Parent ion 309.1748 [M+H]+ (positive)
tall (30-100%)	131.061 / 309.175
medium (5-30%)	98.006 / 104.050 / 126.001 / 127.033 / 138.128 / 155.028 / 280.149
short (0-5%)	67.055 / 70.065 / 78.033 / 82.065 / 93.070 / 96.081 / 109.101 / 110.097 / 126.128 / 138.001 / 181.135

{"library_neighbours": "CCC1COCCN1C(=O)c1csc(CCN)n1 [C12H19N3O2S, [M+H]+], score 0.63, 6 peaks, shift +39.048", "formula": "C15H24N4OS", "smiles": "CC1CC2(CCNCC2)CN1C(=O)c1csc(CCN)n1", "instrument": "Bruker timsTOF Pro 2", "collision_energy": "stepped 20/40/60 eV", "ccs": "178.1"}
